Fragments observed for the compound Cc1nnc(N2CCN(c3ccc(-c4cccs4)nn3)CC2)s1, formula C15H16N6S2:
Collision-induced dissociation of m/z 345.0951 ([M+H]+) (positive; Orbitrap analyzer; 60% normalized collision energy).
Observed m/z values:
#1 204.0591 100 <C10H10N3S+>
#2 230.0749 40 <C12H12N3S+>
#3 142.0434 31 <C5H8N3S+>
#4 161.0168 19 <C8H5N2S+>
#5 177.0482 11
#6 168.0591 10 <C7H10N3S+>
#7 99.0010 8 <C3H3N2S+>
#8 42.0338 6 <C2H4N+>
#9 178.0434 4 <C8H8N3S+>
#10 202.0434 4 <C10H8N3S+>
#11 74.0058 4
#12 58.9949 3
#13 136.0216 3
#14 71.9901 3
#15 163.0325 3 <C8H7N2S+>
#16 171.0792 3
